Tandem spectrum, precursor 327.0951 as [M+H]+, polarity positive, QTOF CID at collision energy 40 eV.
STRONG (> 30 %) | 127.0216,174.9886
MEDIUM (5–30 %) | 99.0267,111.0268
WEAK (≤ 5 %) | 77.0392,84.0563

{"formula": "C13H18N4O2S2", "groups": "sulfonamide, pyrrolidine, thiophene", "smiles": "Cc1cc(C)c(S(=O)(=O)N2CCCC2c2nncn2C)s1"}
